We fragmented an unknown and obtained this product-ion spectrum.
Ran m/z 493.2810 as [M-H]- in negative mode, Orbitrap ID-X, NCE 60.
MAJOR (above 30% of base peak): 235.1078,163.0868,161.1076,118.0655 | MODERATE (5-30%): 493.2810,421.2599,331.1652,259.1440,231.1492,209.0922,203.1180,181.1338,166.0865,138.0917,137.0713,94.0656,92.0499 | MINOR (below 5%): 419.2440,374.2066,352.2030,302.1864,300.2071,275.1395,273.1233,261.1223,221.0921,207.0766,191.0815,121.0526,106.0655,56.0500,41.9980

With [M-H]- as the ion type, we get M = 493.2810 + 1.0073 = 494.2883.
65 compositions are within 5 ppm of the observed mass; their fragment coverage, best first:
C28H38N4O4 -2.1 ppm, 99%
C21H35FN10O3 +1.0 ppm, 97%
C23H39ClN8O2 -0.4 ppm, 96%
C28H38N4O4 is favoured by the fragmentation data (-2.1 ppm; RDBE 12).
Peak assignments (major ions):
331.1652 C18H23N2O4-, loss of C10H14N2
235.1078 C12H15N2O3-, loss of C16H22N2O
209.0922 C10H13N2O3-, loss of C18H24N2O
163.0868 C9H11N2O-, loss of C19H26N2O3
161.1076 C10H13N2-, loss of C18H24N2O4
137.0713 C7H9N2O-, loss of C21H28N2O3
118.0655 C8H8N-, loss of C20H29N3O4
Fragment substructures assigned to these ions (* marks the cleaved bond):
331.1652 *C(=O)C(C)C1CCN(C(=O)c2[nH]c(C)c(C(=O)OCC)c2C)CC1
209.0922 *N(*)C(=O)c1[nH]c(C)c(C(=O)OCC)c1C
161.1076 *N1CCN(c2ccccc2)CC1
137.0713 *C(C)C(=O)N1CCN(*)CC1
Confirmed: CCOC(=O)c1c(C)[nH]c(C(=O)N2CCC(C(C)C(=O)N3CCN(c4ccccc4)CC3)CC2)c1C (C28H38N4O4).
